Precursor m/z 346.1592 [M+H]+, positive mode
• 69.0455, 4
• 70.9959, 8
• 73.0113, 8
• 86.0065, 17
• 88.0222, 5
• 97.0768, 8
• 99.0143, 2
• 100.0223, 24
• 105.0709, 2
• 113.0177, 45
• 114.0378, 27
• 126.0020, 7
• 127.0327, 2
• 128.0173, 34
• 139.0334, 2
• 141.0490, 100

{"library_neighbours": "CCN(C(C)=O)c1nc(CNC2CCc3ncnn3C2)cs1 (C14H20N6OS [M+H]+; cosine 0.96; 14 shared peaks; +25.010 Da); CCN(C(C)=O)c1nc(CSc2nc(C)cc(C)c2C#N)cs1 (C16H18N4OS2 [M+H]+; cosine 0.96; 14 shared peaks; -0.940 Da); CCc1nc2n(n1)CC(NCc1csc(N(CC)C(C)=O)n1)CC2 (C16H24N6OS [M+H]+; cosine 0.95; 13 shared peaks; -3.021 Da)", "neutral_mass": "345.1511", "formula": "C18H23N3O2S", "fragments": "141.0490 C6H9N2S+; 113.0177 C4H5N2S+; 100.0223 C4H6NS+", "smiles": "CCN(C(C)=O)c1nc(CN2CCOc3ccc(C)cc3C2)cs1", "name": "N-ethyl-N-{4-[(7-methyl-2,3,4,5-tetrahydro-1,4-benzoxazepin-4-yl)methyl]-1,3-thiazol-2-yl}acetamide", "instrument": "Bruker timsTOF Pro 2", "collision_energy": "60 eV", "ccs": "180.1"}
